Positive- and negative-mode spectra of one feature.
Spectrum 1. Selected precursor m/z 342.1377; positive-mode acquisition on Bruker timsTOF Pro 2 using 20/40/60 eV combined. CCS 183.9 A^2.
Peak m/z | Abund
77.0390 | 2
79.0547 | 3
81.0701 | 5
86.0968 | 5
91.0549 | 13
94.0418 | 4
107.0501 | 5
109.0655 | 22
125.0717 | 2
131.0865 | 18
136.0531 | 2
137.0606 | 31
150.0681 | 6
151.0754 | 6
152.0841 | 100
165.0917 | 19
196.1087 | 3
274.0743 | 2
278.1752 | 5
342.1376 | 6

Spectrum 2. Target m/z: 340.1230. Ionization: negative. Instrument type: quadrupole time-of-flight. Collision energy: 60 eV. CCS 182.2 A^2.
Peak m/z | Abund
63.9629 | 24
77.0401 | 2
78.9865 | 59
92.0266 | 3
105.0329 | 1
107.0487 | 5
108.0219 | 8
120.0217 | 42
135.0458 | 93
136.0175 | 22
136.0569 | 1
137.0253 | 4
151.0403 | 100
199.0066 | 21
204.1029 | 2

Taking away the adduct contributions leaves 341.1304 from 342.1377 as [M+H]+, 341.1303 from 340.1230 as [M-H]-.
1. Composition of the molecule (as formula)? C16H23NO5S
2. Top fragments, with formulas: from the [M-H]- precursor, 199.0066 C8H7O4S-; 135.0458 C8H7O2-; 107.0487 C7H7O-; 78.9865 CH3O2S-; 63.9629 O2S-
3. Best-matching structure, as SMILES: COc1cc(C)c(S(=O)(=O)CC(=O)NC2CCCC2)cc1OC
